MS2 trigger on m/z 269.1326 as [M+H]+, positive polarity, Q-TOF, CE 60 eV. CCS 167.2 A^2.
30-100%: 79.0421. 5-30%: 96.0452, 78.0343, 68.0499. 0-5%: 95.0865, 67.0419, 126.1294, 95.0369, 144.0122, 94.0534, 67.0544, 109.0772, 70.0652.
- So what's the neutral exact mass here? 268.1245
- Fragment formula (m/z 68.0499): C4H6N+
- Which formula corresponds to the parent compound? C13H20N2O2S
- SMILES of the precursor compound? C1(N(C)S(=O)(=O)c2cccnc2)CCC(C)CC1
